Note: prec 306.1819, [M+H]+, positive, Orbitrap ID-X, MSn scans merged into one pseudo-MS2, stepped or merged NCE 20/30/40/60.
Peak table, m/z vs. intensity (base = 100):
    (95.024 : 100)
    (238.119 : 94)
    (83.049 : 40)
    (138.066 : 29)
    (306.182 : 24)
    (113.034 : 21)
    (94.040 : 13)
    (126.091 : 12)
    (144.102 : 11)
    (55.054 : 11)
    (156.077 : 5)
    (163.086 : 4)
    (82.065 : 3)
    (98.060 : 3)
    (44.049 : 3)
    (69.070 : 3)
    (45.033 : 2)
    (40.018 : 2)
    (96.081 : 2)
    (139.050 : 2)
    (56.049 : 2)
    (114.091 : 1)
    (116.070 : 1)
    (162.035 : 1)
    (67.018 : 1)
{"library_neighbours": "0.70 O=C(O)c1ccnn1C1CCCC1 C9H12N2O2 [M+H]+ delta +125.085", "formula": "C16H23N3O3", "fragments": "238.119 C11H16N3O3+, 138.066 C6H8N3O+, 95.024 C4H3N2O+, 94.040 C4H4N3+, 83.049 C5H7O+", "smiles": "O=C(c1ccnn1C1CCCC1)N1CCOCC12CCOC2"}
